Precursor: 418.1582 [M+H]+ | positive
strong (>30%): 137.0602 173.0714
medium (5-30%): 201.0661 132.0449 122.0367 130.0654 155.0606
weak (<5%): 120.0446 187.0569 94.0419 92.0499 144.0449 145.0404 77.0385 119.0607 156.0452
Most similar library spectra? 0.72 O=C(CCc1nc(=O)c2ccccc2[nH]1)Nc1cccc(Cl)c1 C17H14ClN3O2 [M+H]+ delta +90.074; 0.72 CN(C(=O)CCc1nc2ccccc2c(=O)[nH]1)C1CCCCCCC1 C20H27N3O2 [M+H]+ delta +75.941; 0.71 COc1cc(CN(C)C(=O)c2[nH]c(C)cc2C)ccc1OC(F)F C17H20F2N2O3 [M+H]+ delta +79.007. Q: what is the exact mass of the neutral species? 417.1500. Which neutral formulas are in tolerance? C16H31Cl2FN3O2P (-1.4 ppm), C21H21F2N3O4 (+2.2 ppm), C22H20ClN7 (+9.7 ppm); 155 CHNOPSFCl formulas within 10 ppm. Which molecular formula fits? C21H21F2N3O4. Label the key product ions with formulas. 201.0661 C11H9N2O2+, 187.0569 C9H9F2O2+, 173.0714 C10H9N2O+, 155.0606 C10H7N2+, 137.0602 C8H9O2+, 130.0654 C9H8N+. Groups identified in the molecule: amide, methoxy, benzene ring, pyrimidine. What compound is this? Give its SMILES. COc1cc(CN(C)C(=O)CCc2nc3ccccc3c(=O)[nH]2)ccc1OC(F)F. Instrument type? Bruker timsTOF Pro 2. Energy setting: 60 eV. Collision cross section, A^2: 195.5.
